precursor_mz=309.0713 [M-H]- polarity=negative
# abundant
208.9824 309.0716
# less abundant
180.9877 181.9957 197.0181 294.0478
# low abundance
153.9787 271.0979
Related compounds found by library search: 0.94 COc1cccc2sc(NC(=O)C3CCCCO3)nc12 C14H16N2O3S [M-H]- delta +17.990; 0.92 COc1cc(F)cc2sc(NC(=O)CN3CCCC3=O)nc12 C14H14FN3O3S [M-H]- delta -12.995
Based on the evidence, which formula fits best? C14H15FN2O3S
Note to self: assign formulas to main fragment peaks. 294.0478 C13H11FN2O3S-; 208.9824 C8H2FN2O2S-; 181.9957 C7H3FN2OS-; 180.9877 C7H2FN2OS-
Which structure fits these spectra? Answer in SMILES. COc1cc(F)cc2sc(NC(=O)C3CCCCO3)nc12
Instrument: Bruker timsTOF Pro 2
Collision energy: stepped 20/40/60 eV
CCS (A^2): 229.8
